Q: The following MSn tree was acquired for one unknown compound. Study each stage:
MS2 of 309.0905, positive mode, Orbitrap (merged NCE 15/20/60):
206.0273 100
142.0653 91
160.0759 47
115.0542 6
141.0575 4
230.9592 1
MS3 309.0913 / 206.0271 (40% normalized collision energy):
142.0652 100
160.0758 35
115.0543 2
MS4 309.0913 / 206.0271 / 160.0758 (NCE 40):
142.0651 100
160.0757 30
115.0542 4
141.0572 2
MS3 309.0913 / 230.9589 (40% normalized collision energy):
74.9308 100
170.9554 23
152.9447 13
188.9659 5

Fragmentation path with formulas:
C14H17N2O4S+, minus C4H9NO2 gives C10H8NO2S+
ADDUCT	[M+H]+
FORMULA	C14H16N2O4S
SMILES	CC(C(=O)O)N(C)S(=O)(=O)Cc1cccc2cccnc12
